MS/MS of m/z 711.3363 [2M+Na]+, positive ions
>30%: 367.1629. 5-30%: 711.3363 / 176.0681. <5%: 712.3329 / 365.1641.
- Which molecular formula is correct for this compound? C19H24N2O4
- Can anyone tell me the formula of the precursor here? C38H48N4NaO8+
- What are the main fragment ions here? 367.1629 C19H24N2NaO4+, 176.0681 C8H11NNaO2+
- Molecule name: rac-(3R,4R)-1-[2-(2-oxoazepan-1-yl)acetyl]-4-phenylpyrrolidine-3-carboxylic acid
- SMILES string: O=C(O)C1CN(C(=O)CN2CCCCCC2=O)CC1c1ccccc1
- Instrument: Bruker timsTOF Pro 2
- CE: stepped 20/40/60 eV
- Collision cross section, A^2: 266.2
